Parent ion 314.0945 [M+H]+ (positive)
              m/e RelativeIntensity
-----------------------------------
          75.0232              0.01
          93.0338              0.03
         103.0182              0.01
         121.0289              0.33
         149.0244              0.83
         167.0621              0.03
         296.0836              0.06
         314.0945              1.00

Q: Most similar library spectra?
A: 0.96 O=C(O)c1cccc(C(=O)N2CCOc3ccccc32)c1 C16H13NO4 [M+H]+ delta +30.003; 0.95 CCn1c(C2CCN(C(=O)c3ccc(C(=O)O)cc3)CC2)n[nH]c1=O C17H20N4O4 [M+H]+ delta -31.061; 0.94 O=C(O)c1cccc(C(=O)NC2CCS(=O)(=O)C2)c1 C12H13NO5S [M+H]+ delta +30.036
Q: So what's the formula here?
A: C16H12FN3O3
Q: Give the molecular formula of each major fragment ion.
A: 296.0836 C16H11FN3O2+; 149.0244 C8H5O3+; 121.0289 C7H5O2+
Q: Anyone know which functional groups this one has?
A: carboxylic acid, amide, benzene ring, imidazole, aryl fluoride
Q: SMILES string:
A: c1cc(F)cc2nc(NC(=O)c3cccc(C(=O)O)c3)n(C)c12
Q: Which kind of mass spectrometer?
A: Bruker timsTOF Pro 2
Q: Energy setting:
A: stepped 20/40/60 eV
Q: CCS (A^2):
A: 172.7
